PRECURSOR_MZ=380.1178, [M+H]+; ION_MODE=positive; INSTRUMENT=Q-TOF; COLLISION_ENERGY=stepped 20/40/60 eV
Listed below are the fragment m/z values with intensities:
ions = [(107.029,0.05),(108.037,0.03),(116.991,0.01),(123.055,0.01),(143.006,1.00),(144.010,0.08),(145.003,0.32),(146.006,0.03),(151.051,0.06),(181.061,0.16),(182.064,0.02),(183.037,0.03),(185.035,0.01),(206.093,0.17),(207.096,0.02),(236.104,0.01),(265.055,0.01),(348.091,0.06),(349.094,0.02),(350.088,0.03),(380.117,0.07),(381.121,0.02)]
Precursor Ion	C18H20ClFN3O3+
Fragments	348.091 C17H16ClFN3O2+, 206.093 C10H12N3O2+, 181.061 C8H9N2O3+, 151.051 C7H7N2O2+, 143.006 C7H5ClF+
Neutral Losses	CH4O (methanol) to 348.091
Formula	C18H19ClFN3O3
Smiles	c1(CN(C(=O)c2ccc(=O)n(CCOC)n2)C2CC2)c(F)cccc1Cl
